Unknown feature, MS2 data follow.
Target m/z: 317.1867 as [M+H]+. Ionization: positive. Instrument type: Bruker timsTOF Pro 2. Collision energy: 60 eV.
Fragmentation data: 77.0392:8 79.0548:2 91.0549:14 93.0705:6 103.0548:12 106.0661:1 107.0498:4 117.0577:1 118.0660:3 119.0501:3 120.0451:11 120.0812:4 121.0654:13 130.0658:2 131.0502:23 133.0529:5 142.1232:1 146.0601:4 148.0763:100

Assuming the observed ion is [M+H]+, M is 317.1867 - 1.0073 = 316.1794 Da.
Against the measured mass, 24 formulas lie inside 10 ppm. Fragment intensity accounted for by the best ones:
C11H24N8OS +0.1 ppm, 87%
C18H24N2O3 +2.3 ppm, 100%
C12H25N6O2P +5.6 ppm, 89%
C11H21FN8O2 +7.2 ppm, 87%
C13H22F2N6O -9.1 ppm, 87%
Fragment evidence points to C18H24N2O3; deviation +2.3 ppm, 8 rings plus double bonds.
Sub-formulas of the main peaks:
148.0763 C9H10NO+, loss of C9H15NO2
133.0529 C8H7NO+, loss of C10H18NO2
131.0502 C9H7O+, loss of C9H18N2O2
121.0654 C8H9O+, loss of C10H16N2O2
120.0451 C7H6NO+, loss of C11H19NO2
103.0548 C8H7+, loss of C10H18N2O3
93.0705 C7H9+, loss of C11H16N2O3
91.0549 C7H7+, loss of C11H18N2O3; benzyl/tropylium
77.0392 C6H5+, loss of C12H20N2O3; phenyl
The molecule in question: 5-{8-oxa-2-azaspiro[4.5]decane-2-carbonyl}-2,3,4,5-tetrahydro-1,4-benzoxazepine (C18H24N2O3), SMILES O=C(C1NCCOc2ccccc21)N1CCC2(CCOCC2)C1.
No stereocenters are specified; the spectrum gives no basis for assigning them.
